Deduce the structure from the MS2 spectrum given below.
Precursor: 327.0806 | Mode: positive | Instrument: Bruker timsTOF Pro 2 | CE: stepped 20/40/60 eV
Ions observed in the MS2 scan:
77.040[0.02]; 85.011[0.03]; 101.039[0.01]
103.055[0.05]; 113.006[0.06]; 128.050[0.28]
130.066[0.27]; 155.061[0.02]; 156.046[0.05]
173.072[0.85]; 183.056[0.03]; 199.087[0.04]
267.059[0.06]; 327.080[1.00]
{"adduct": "[M+H]+", "formula": "C17H14N2O3S", "groups": "carboxylic acid, amide, benzene ring, pyridine, thiophene", "smiles": "O=C(O)CC(NC(=O)c1cncc2ccccc12)c1cccs1"}
